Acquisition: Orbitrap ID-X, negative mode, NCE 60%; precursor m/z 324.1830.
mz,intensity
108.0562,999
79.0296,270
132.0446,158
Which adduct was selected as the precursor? [M-H]-
Which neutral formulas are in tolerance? C18H23N5O (0.0 ppm), C18H31NS2 (+1.5 ppm), C15H24FN5O2 (-3.5 ppm); 10 CHNOPSFCl formulas within 5 ppm
Which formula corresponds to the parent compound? C18H23N5O
Which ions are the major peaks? 108.0562 C5H6N3-; 79.0296 C4H3N2-
double_bond_equivalents: 10
Proposed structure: Cc1ccccc1NC(=O)N1CCC(N(C)c2ccncn2)CC1
